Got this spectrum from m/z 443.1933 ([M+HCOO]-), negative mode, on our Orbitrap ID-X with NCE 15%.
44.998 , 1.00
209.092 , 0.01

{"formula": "C21H26N4O4", "groups": "methoxy; urea; benzene ring; furan; pyrazole", "smiles": "COc1ccc(CNC(=O)NCC(c2ccco2)n2nc(C)cc2C)cc1OC"}
